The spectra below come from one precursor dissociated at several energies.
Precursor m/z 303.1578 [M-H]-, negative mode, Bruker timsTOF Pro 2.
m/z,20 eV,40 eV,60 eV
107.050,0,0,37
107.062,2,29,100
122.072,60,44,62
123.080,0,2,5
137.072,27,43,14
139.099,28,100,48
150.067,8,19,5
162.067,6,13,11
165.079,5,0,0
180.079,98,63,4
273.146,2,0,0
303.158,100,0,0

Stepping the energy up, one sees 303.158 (C14H19N6O2-) lose its lead to 107.062 (C6H7N2-).
1. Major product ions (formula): 180.079 C8H10N3O2-, 162.067 C8H8N3O-, 150.067 C7H8N3O-, 139.099 C6H11N4-, 137.072 C7H9N2O-, 122.072 C6H8N3-, 107.062 C6H7N2-
2. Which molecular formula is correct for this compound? C14H20N6O2
3. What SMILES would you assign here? CCc1nc(C(C)NC(=O)c2c[nH]nc2C2CCOC2)n[nH]1
